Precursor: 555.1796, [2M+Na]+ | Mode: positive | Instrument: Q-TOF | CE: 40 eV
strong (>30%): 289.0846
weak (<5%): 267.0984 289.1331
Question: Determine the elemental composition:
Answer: C17H14O3
Question: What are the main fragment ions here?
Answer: 289.0846 C17H14NaO3+
